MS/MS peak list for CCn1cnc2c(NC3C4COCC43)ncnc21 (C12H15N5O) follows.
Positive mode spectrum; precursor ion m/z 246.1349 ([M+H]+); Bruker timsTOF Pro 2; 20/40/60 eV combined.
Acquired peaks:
> 30 %: 83.049 119.036 148.062 176.094 246.135
5–30 %: 121.052 171.067 216.125
Collision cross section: 156.8
